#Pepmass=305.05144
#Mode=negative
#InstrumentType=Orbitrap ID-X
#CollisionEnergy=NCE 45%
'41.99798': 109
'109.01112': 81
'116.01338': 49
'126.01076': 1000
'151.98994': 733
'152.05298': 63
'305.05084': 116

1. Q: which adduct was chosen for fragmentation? [M-H]-
2. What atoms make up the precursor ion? C15H14ClN2OS-
3. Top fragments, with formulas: 152.05298 C8H10NS-; 151.98994 C7H3ClNO-; 126.01076 C6H5ClN-; 109.01112 C6H5S-; 41.99798 CNO-
4. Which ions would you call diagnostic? 41.99798 = cyanate
5. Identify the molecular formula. C15H15ClN2OS
6. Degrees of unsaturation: 9
7. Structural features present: urea, benzene ring, pyrrolidine, thiophene, aryl chloride
8. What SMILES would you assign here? c1ccc(NC(=O)N2CCC(c3ccsc3)C2)cc1Cl
